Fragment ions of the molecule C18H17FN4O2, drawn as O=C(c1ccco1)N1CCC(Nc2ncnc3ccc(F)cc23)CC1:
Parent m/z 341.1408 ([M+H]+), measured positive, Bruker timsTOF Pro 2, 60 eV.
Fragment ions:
strong (>30%): 95.013 [C5H3O2+]
medium (5-30%): 164.062 [C8H7FN3+] 147.036 [C8H4FN2+]
weak (<5%): 176.063 [C9H7FN3+] 148.035 120.025
Ion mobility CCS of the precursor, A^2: 176.1
